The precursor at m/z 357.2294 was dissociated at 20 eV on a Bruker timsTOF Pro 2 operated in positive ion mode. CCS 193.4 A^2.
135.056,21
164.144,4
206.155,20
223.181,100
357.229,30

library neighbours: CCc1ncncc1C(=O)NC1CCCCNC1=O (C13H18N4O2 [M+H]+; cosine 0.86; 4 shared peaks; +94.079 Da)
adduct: [M+H]+
neutral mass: 356.2212
formula: C20H28N4O2
fragments: 223.181 C13H23N2O+, 206.155 C13H20NO+, 164.144 C11H18N+, 135.056 C7H7N2O+
groups: amide; urea; pyridine
smiles: CC(=O)NC1(CNC(=O)Nc2ccnc(C)c2)C2CC3CC(C2)CC1C3
